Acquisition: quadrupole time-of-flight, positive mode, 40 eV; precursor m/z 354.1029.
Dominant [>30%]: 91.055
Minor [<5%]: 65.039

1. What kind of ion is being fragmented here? [M+H]+
2. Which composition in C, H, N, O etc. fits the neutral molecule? C17H15N5O2S
3. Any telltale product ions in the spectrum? 91.055 = benzyl/tropylium
4. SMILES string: Cc1cc(C#N)ccc1S(=O)(=O)Nc1nncn1Cc1ccccc1
